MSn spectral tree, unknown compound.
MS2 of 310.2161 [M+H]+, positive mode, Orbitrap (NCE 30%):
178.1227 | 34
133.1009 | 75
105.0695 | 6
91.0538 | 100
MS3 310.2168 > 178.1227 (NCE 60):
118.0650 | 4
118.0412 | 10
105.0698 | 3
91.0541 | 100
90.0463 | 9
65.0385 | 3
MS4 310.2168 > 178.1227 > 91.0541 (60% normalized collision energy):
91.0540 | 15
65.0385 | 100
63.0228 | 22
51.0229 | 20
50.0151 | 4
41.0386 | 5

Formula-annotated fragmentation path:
C21H28NO+ -(C10H12)-> C11H16NO+ -(C4H9NO)-> C7H7+
Chemical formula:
C21H27NO
Proposed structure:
CC(C)C(NC(=O)C(c1ccccc1)C(C)C)c1ccccc1
Which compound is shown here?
3-methyl-N-(2-methyl-1-phenylpropyl)-2-phenylbutanamide
